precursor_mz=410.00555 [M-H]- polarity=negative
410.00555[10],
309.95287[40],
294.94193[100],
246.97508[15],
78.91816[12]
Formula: C17H18BrNO4S
Fragments: 309.95287 C12H9BrNO2S-, 294.94193 C12H8BrO2S-
Smiles: OC(=O)C(NS(=O)(=O)c1ccc(-c2ccc(Br)cc2)cc1)C(C)C
Instrument: Orbitrap ID-X
Collision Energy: NCE 30
